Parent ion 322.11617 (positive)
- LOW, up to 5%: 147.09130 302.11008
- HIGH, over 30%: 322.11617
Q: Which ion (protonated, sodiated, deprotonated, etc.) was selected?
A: [M+H]+
Q: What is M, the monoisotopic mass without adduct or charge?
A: 321.1089
Q: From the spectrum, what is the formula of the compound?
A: C16H14F3N3O
Q: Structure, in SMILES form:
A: O=C(c1ccc(C(F)(F)F)nc1)N1CCCC1c1cccnc1
Q: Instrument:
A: Orbitrap ID-X
Q: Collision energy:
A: 20% (normalized)
